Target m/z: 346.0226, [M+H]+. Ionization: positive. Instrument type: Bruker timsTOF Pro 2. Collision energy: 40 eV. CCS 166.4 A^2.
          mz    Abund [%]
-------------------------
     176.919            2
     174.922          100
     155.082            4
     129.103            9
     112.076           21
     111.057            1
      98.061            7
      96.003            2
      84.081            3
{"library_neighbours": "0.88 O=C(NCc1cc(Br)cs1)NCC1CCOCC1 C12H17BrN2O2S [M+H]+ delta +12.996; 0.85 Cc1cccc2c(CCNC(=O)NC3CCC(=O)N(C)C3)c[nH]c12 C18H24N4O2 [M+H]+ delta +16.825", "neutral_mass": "345.0147", "formula": "C12H16BrN3O2S", "precursor_ion": "C12H17BrN3O2S+", "fragments": "174.922 C5H4BrS+, 129.103 C6H13N2O+, 112.076 C6H10NO+", "smiles": "CN1CC(NC(=O)NCc2ccsc2Br)CCC1=O"}
